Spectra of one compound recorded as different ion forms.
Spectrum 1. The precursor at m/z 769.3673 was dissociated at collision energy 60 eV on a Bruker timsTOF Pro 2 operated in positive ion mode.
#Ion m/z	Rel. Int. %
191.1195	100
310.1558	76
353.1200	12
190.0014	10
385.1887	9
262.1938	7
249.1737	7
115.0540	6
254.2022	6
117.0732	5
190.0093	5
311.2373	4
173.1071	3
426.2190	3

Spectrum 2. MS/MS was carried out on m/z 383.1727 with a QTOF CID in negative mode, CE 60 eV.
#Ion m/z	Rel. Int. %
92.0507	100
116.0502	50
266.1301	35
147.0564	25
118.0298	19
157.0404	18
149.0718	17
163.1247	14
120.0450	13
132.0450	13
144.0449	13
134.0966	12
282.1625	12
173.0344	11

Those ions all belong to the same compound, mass 384.1800 from 769.3673 as [2M+H]+, 384.1800 from 383.1727 as [M-H]-.
Q: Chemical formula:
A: C20H24N4O4
Q: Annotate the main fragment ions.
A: from the [M-H]- precursor, 266.1301 C16H16N3O-; 147.0564 C8H7N2O-; 118.0298 C7H4NO-; 116.0502 C8H6N-; 92.0507 C6H6N-
Q: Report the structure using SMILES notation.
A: Cn1cc(C(=O)Nc2ccc(C(=O)NCC(=O)O)cc2)c(C2CCCCC2)n1
